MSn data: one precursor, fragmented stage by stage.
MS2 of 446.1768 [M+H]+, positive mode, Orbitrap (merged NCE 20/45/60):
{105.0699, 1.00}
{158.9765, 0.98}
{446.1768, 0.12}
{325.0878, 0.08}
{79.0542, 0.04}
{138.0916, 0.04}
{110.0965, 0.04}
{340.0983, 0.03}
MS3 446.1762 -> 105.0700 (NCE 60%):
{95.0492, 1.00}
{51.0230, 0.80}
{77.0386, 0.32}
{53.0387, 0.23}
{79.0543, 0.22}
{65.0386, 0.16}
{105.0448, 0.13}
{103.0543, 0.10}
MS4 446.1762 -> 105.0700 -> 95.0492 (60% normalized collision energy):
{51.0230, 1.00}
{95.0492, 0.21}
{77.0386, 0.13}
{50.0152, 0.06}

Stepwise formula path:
C24H30Cl2N3O+ -(C16H21Cl2N3O)-> C8H9+
1. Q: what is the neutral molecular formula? C24H29Cl2N3O
2. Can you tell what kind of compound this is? Organoheterocyclic compounds > Azaspirodecane derivatives
3. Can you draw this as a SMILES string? Cc1ccc(CNC(=O)N2CCCC3(CCN(Cc4ccc(Cl)c(Cl)c4)C3)C2)cc1
